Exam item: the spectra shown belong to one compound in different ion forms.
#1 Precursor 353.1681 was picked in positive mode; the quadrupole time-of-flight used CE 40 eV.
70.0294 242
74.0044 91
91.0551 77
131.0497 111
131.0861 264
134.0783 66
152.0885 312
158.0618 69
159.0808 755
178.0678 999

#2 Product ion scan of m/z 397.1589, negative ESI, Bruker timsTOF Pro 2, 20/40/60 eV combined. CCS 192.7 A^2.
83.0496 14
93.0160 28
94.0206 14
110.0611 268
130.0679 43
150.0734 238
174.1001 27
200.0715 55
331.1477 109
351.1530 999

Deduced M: 352.1608 from 353.1681 as [M+H]+; 352.1607 from 397.1589 as [M+HCOO]-.
Elemental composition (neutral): C18H22F2N2O3. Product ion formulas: from the [M+H]+ precursor, 178.0678 C7H10F2NO2+, 159.0808 C11H11O+, 152.0885 C6H12F2NO+, 131.0497 C9H7O+, 70.0294 C3H4NO+. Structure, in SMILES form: Cc1oc2ccccc2c1CCNC(=O)N1CCOC(C)(C(F)F)C1.
